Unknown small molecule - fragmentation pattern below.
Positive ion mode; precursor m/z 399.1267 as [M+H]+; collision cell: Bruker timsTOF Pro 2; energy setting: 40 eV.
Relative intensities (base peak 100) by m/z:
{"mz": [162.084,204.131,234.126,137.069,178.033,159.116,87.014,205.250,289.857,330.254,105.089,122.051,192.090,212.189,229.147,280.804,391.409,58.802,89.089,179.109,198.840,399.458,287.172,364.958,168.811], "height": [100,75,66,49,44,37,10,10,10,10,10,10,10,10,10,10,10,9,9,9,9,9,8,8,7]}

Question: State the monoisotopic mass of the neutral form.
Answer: 398.1190
Question: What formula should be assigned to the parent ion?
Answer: C20H17F2N4O3+
Question: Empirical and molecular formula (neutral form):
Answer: C20H16F2N4O3
Question: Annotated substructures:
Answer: amide, lactam, benzene ring, aryl fluoride
Question: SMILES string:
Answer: Cc1nnc(-c2cccc(C(=O)NC3CC(=O)N(c4c(F)cccc4F)C3)c2)o1
